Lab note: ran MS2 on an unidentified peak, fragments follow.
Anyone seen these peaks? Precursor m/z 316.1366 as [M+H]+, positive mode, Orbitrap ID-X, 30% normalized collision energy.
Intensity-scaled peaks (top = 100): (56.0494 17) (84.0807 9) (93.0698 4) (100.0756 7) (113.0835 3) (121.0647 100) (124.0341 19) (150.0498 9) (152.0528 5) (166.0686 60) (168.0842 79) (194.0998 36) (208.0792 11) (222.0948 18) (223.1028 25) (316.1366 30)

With [M+H]+ as the ion type, we get M = 316.1366 - 1.0073 = 315.1293.
5 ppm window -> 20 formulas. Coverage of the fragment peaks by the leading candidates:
C18H21NO2S +0.1 ppm, 100%
C10H17N7O5 +0.7 ppm, 95%
C15H22FNO3S -3.6 ppm, 100%
C11H18FN7OS +5.0 ppm, 100%
Parsimony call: C18H21NO2S (+0.1 ppm, RDBE 9) beats C15H22FNO3S, which covers the fragments equally but needs more heteroatom kinds.
Sub-formulas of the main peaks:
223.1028 C12H17NOS+, loss of C6H5O
222.0948 C12H16NOS+, loss of C6H6O
194.0998 C11H16NS+, loss of C7H6O2
168.0842 C9H14NS+, loss of C9H8O2
166.0686 C9H12NS+, loss of C9H10O2
124.0341 C7H8S+, loss of C11H14NO2
121.0647 C8H9O+, loss of C10H13NOS
Output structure CC(Oc1ccccc1)C(=O)N1CCC(c2ccsc2)CC1, formula C18H21NO2S.
